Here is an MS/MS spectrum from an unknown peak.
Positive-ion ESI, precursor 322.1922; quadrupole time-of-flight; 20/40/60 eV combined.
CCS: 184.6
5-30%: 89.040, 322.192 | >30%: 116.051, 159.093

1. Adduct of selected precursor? [M+H]+
2. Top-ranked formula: C20H23N3O
3. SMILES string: Cc1cc(C)c(NC(=O)CN(C)Cc2ccc(C#N)cc2)c(C)c1
